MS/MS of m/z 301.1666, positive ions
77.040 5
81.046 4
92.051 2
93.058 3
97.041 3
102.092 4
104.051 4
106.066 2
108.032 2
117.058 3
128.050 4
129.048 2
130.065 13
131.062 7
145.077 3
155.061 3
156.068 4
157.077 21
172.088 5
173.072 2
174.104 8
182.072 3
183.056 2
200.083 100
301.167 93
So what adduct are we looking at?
[M+H]+
Monoisotopic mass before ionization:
300.1586
Assigned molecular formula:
C16H20N4O2
The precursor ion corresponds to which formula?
C16H21N4O2+
Fingerprint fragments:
77.040 = phenyl
Determine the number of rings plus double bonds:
9
Functional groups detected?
urea; benzene ring; pyrazole
Translate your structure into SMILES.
Cc1nn(-c2ccccc2)cc1NC(=O)NC1CCCOC1
Instrument:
Bruker timsTOF Pro 2
CE:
20/40/60 eV combined
Collision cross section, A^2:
181.1
